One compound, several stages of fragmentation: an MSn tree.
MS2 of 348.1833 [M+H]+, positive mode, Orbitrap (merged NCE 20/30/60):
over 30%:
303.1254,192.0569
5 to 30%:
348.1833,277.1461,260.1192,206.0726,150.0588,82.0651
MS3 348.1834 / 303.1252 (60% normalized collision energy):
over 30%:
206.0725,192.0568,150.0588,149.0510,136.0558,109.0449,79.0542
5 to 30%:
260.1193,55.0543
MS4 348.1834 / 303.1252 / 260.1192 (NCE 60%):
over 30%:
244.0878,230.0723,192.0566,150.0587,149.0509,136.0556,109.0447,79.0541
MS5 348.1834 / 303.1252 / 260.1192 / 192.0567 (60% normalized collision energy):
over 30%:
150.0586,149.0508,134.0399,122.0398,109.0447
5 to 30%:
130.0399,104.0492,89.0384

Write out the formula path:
C17H23FN5O2+, minus C2H7N gives C15H16FN4O2+, minus CHNO gives C14H15FN3O+, minus C5H8 gives C9H7FN3O+
Question: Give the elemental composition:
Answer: C17H22FN5O2
Question: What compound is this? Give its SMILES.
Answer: C1CC(Cc2n[nH]c(=O)n2-c2ccccc2F)CCN1C(=O)NCC
